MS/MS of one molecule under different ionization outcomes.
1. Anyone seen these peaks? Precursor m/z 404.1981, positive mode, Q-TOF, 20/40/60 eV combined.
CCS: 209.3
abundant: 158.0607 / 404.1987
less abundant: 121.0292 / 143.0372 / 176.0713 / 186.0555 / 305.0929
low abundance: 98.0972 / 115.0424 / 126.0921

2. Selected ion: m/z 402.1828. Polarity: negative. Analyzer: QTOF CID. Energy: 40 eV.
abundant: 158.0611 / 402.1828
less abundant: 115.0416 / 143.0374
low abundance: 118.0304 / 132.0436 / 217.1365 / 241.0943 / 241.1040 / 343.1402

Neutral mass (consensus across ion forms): 403.1908 from 404.1981 as [M+H]+, 403.1901 from 402.1828 as [M-H]-
Formula	C24H25N3O3
Fragments	from the [M-H]- precursor, 158.0611 C10H8NO-; 143.0374 C9H5NO-
Smiles	COc1nc(C(=O)Nc2ccc(C(=O)N3CCCCCC3)cc2)cc2ccccc12
